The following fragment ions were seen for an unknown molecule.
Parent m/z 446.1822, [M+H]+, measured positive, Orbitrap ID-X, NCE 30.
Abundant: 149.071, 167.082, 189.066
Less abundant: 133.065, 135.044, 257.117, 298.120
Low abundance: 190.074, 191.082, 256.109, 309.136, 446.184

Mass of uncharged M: 445.1750
Which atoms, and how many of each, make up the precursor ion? C24H24N5O4+
Product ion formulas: 298.120 C16H16N3O3+; 190.074 C10H10N2O2+; 189.066 C10H9N2O2+; 149.071 C8H9N2O+; 135.044 C8H7O2+
The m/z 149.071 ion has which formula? C8H9N2O+
Which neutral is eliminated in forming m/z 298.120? C8H8N2O
Q: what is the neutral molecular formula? C24H23N5O4
rdbe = 16
Which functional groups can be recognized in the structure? amide, methoxy, benzene ring, pyrazole
Which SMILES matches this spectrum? COc1ccc(-c2nnc(COc3ccc(NC(=O)c4n[nH]c5c4CCCC5)cc3)o2)cc1
